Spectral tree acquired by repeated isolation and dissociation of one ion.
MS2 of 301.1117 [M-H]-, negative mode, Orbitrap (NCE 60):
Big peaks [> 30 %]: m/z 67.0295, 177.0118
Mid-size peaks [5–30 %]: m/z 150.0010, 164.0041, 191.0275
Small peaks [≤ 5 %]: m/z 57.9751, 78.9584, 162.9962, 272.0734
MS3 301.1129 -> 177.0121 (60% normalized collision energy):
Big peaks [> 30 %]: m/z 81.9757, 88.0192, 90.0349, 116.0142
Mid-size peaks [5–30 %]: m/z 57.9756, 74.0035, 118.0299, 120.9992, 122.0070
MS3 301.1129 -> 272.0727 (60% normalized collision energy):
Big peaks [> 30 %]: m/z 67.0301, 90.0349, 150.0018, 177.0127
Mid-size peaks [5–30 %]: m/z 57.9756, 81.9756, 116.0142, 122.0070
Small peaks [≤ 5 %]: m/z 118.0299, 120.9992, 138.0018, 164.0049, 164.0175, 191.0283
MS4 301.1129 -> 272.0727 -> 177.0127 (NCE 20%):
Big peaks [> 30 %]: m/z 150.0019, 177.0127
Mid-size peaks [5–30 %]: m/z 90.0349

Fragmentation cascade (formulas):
C15H17N4OS- -(C7H12N2)-> C8H5N2OS-
C15H17N4OS- -(C2H5)-> C13H12N4OS- -(C5H7N2)-> C8H5N2OS-
Q: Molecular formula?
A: C15H18N4OS
Q: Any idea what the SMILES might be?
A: CCOc1cccc2sc(NCCCn3ccnc3)nc12
